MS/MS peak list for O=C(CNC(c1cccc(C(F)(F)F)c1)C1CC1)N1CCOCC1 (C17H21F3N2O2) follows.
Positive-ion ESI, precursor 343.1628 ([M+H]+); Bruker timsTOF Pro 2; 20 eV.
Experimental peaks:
Product m/z | height
:-: | :-:
199.0735 | 100
228.0999 | 75
343.1634 | 72
88.0762 | 13
